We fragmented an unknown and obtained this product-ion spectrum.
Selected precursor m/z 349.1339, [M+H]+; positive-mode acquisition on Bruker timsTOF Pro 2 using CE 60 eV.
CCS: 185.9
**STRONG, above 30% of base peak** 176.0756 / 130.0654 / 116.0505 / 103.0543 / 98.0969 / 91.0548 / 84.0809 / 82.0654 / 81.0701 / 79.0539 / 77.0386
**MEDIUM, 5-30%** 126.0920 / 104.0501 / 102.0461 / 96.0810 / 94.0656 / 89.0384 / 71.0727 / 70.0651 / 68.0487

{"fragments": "176.0756 C7H14NO2S+; 126.0920 C7H12NO+; 98.0969 C6H12N+; 84.0809 C5H10N+; 82.0654 C5H8N+; 81.0701 C6H9+; 79.0539 C6H7+; 77.0386 C6H5+", "diagnostic_ions": "77.0386 = phenyl", "formula": "C16H20N4O3S", "rdbe": "9", "smiles": "CC1(C)CN(C(=O)Cn2cc(-c3ccccc3)nn2)CCS1(=O)=O", "name": "2,2-dimethyl-4-[2-(4-phenyl-1H-1,2,3-triazol-1-yl)acetyl]-1lambda6-thiomorpholine-1,1-dione"}
